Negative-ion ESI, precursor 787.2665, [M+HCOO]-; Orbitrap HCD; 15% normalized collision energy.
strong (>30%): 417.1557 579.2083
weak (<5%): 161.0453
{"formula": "C34H46O18", "fragments": "579.2083 C28H35O13-, 417.1557 C22H25O8-, 161.0453 C6H9O5-", "class": "Lignans, neolignans and related compounds > Lignan glycosides", "groups": "alcohol, methoxy, glycoside, benzene ring", "smiles": "COc1cc(C2OCC3C(c4cc(OC)c(OC5OC(CO)C(O)C(O)C5O)c(OC)c4)OCC23)cc(OC)c1OC1OC(CO)C(O)C(O)C1O", "name": "Liriodendrin", "reported_from": "Eleutherococcus senticosus, Viscum album, Kalopanax septemlobus and 28 more"}
